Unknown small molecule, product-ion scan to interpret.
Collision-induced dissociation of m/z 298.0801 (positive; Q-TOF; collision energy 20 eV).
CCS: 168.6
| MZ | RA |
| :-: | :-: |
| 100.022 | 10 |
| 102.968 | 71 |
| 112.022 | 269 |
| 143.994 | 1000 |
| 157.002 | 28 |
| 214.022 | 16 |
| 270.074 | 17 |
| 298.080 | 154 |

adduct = [M+H]+
formula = C11H15N5OS2
smiles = Cc1nc(CSc2nnnn2C2CCOCC2)cs1
